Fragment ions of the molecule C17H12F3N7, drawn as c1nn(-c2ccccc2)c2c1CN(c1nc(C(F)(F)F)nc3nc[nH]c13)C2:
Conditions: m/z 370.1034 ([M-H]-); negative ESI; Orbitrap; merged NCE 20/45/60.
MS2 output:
mass = [117.020,132.031,187.024,201.027,202.035,212.019,214.035,228.051,251.043,253.046,343.094,370.103]
relInt = [9,29,4,56,14,16,9,3,6,7,9,100]
ann = ["","","C6H2F3N4-","","C6H3F3N5-","C7HF3N5-","C7H3F3N5-","C8H5F3N5-","","","C16H10F3N6-","C17H11F3N7-"]
